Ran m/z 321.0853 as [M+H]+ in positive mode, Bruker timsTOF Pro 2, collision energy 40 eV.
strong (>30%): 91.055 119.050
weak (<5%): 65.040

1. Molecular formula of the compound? C16H11F3N2O2
2. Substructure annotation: benzene ring; trifluoromethyl
3. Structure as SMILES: Cc1ccccc1-c1nc(-c2ccccc2OC(F)(F)F)no1
